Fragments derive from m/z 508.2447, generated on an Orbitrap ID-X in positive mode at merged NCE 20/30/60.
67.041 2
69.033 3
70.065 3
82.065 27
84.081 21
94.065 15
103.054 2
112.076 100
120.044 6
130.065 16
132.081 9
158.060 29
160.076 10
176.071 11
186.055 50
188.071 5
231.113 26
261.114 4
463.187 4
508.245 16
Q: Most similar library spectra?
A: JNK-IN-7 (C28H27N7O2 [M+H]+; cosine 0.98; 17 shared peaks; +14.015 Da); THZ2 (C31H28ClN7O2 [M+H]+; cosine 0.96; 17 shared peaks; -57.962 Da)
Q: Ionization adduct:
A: [M+H]+
Q: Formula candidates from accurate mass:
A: C29H29N7O2 (-1.7 ppm), C23H39ClF5NOS (+2.6 ppm), C30H38NO2PS (+2.6 ppm), C20H44Cl2FN5S2 (-4.9 ppm); 122 CHNOPSFCl formulas within 5 ppm
Q: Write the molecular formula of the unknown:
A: C29H29N7O2
Q: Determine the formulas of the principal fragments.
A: 231.113 C13H15N2O2+, 186.055 C11H8NO2+, 158.060 C10H8NO+, 130.065 C9H8N+, 112.076 C6H10NO+, 94.065 C6H8N+, 84.081 C5H10N+, 82.065 C5H8N+
Q: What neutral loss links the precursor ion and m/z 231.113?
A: C16H15N5
Q: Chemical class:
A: Benzenoids > Benzene and substituted derivatives > Anilides
Q: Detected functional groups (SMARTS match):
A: amide, tertiary amine, aniline nitrogen, benzene ring, pyridine, pyrimidine
Q: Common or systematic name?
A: JNK-IN-8
Q: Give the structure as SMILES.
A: c1ncccc1-c1ccnc(Nc2ccc(NC(=O)c3cccc(NC(=O)C=CCN(C)C)c3)cc2C)n1
